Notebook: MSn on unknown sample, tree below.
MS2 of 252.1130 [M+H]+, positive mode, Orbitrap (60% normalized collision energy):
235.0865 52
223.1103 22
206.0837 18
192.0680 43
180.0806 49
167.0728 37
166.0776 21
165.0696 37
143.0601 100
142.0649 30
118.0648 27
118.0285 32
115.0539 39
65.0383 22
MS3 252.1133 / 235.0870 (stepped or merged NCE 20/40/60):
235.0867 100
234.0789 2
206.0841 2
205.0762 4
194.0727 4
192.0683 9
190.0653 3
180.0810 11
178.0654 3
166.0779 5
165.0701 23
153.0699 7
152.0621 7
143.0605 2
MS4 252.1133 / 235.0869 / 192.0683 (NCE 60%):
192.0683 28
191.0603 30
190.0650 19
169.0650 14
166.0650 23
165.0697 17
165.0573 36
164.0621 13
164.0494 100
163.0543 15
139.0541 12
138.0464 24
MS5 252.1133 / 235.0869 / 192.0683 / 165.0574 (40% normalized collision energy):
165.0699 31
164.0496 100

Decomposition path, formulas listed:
C15H14N3O+, minus H3N gives C15H11N2O+, minus C2H3O gives C13H8N2+, minus CHN gives C12H7N+
formula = C15H13N3O
smiles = c1cc(C)ccc1-c1cc(-c2ccco2)nc(N)n1
